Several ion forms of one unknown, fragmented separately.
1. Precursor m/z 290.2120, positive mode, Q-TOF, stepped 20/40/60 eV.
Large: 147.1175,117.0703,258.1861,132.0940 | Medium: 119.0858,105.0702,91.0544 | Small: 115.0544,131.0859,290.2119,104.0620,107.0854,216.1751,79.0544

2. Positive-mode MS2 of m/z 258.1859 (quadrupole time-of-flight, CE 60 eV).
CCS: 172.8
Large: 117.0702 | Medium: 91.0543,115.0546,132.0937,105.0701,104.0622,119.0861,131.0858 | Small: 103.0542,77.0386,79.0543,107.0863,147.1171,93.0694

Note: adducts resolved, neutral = 289.2047 from 290.2120 as [M+H]+; 289.2048 from 258.1859 as [M+H-CH3OH]+.
1. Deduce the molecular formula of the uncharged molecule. C18H27NO2
2. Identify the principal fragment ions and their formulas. from the [M+H]+ precursor, 258.1861 C17H24NO+, 147.1175 C11H15+, 132.0940 C10H12+, 119.0858 C9H11+, 117.0703 C9H9+
3. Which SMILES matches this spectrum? COC1(CC(=O)NCc2ccc(C(C)(C)C)cc2)CCC1
